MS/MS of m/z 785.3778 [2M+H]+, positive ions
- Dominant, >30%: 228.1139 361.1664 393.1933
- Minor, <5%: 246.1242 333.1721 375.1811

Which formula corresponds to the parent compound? C22H24N4O3
Assigned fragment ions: 393.1933 C22H25N4O3+; 361.1664 C21H21N4O2+; 228.1139 C13H14N3O+
Ring/double-bond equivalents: 13
Functional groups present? ester, amide, methoxy, benzene ring
Canonical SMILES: COC(=O)Cc1ccccc1NC(=O)c1nc(C)n(-c2ccccc2C(C)C)n1
MS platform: Bruker timsTOF Pro 2
Energy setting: 20/40/60 eV combined
Collision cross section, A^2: 280.9
